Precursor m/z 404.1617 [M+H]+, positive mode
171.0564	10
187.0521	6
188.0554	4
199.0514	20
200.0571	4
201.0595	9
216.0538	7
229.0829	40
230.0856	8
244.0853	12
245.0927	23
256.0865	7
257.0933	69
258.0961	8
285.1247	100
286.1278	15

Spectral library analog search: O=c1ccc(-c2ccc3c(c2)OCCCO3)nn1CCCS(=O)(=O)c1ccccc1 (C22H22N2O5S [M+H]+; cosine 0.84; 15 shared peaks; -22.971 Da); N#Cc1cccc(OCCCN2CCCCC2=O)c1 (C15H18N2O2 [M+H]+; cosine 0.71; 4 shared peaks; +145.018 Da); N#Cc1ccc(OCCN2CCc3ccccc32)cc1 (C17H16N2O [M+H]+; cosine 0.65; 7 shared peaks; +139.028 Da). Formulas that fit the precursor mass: C23H21N3O4 (+3.0 ppm), C17H32Cl2FNO2S (+7.3 ppm), C14H31Cl2N5O2S (-7.8 ppm), C19H30ClNO4S (-9.9 ppm); 126 CHNOPSFCl formulas within 10 ppm. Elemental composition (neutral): C23H21N3O4. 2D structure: N#Cc1ccc(OCCCn2nc(-c3ccc4c(c3)OCCCO4)ccc2=O)cc1. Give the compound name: 4-{3-[3-(3,4-dihydro-2H-1,5-benzodioxepin-7-yl)-6-oxo-1,6-dihydropyridazin-1-yl]propoxy}benzonitrile. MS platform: Bruker timsTOF Pro 2. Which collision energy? 40 eV. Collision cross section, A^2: 202.9.
